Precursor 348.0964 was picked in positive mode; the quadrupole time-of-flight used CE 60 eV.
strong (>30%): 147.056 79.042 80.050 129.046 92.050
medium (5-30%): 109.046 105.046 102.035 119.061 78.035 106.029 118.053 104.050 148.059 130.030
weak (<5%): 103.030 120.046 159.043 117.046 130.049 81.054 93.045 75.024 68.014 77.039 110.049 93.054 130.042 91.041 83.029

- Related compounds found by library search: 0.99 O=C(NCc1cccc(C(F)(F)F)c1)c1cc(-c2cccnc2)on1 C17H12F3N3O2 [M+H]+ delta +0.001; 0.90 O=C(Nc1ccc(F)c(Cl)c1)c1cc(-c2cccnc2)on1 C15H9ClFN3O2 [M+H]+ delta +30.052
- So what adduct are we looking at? [M+H]+
- What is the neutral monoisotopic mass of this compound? 347.0882
- Give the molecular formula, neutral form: C17H12F3N3O2
- Formula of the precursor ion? C17H13F3N3O2+
- SMILES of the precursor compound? c1cccc(C(NC(=O)c2cc(-c3cccnc3)on2)C(F)(F)F)c1
- What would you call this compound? 5-(pyridin-3-yl)-N-(2,2,2-trifluoro-1-phenylethyl)-1,2-oxazole-3-carboxamide
